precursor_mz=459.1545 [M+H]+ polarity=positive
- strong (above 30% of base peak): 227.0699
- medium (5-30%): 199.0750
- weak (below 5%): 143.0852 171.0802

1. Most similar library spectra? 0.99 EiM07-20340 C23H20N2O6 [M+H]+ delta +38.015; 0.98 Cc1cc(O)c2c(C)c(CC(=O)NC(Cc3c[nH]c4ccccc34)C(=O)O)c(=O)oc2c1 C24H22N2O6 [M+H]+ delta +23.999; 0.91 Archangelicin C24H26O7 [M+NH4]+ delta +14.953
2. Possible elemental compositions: C26H22N2O6 (-1.2 ppm), C18H27Cl2F3N4O2 (+2.0 ppm), C19H19F5N6O2 (-3.8 ppm), C14H25F3N8O2S2 (-4.7 ppm); 150 CHNOPSFCl formulas within 5 ppm
3. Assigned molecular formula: C26H22N2O6
4. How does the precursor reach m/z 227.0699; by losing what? C12H12N2O3
5. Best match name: EiM07-29544
6. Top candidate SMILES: Cc1coc2cc3oc(=O)c(CC(=O)NC(Cc4c[nH]c5ccccc45)C(=O)O)c(C)c3cc12
7. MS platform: Orbitrap ID-X
8. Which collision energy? 60% (normalized)
